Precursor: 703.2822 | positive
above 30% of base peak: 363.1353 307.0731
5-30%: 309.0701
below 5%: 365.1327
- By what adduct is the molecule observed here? [2M+Na]+
- Monoisotopic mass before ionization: 340.1457
- From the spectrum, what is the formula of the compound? C16H24N2O4S
- Which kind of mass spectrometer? Bruker timsTOF Pro 2
- CE: 40 eV
- CCS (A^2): 273.9
